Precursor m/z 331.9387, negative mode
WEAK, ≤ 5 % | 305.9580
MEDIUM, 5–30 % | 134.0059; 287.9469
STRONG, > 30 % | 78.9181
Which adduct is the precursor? [M-H]-
Formula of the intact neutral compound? C14H8BrNO2S
SMILES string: O=C(O)c1ccc2nc(-c3ccccc3Br)sc2c1
Instrument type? Orbitrap ID-X
Which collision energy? 30% (normalized)
